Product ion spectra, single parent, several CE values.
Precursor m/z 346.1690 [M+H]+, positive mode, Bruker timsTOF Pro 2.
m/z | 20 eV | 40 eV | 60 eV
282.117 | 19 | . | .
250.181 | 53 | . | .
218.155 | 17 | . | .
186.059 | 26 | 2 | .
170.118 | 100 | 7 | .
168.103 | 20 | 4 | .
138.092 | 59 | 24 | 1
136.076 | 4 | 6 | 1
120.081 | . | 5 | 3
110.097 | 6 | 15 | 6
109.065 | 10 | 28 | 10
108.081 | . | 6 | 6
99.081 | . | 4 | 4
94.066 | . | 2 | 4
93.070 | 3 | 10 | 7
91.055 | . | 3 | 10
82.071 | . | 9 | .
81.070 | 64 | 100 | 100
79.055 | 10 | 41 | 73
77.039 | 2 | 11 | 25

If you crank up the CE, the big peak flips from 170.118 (C9H16NO2+) to 81.070 (C6H9+).
Q: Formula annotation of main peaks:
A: 282.117 C14H20NO3S+; 186.059 C8H12NO2S+; 170.118 C9H16NO2+; 168.103 C9H14NO2+; 138.092 C8H12NO+; 110.097 C7H12N+; 109.065 C7H9O+; 81.070 C6H9+
Q: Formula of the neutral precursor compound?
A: C16H27NO5S
Q: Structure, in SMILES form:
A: O=S(=O)(CC(OC)C1CCC1)N1CCC2(CC1)CC2C(=O)OC
